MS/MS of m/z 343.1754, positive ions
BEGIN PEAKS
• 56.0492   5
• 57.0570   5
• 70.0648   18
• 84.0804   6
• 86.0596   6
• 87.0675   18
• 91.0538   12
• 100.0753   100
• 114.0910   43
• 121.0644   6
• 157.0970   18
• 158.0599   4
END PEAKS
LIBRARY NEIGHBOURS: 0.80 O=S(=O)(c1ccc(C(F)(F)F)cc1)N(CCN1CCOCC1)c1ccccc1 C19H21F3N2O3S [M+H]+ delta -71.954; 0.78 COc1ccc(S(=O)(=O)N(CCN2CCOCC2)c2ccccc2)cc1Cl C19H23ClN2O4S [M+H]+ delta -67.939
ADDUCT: [M+H]+
FORMULA: C18H22N4O3
FRAGMENTS: 114.0910 C6H12NO+; 100.0753 C5H10NO+; 70.0648 C4H8N+
DIAGNOSTIC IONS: 100.0753 = methylene-morpholinium
GROUPS: tertiary amine; nitrile; benzene ring; morpholine
SMILES: Cc1ccccc1OCc1nc(C#N)c(NCCN2CCOCC2)o1
INSTRUMENT: Orbitrap ID-X
COLLISION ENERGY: 60% (normalized)
